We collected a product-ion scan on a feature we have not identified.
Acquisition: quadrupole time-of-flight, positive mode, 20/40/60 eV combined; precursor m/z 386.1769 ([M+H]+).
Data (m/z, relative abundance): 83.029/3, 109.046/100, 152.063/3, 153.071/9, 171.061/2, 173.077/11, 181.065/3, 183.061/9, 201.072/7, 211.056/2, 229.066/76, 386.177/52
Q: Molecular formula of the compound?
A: C22H24FNO4
Q: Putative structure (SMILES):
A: CCOC(=O)C1CCN(C(=O)c2cccc(OCc3ccc(F)cc3)c2)CC1
